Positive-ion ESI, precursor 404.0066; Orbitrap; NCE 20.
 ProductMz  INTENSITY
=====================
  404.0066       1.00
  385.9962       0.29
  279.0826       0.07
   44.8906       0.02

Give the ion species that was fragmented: [M+H]+. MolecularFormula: C17H14BrN3O2S. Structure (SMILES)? O=C(O)CSc1nnc(Br)n1-c1ccc(C2CC2)c2ccccc12. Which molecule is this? Lesinurad.
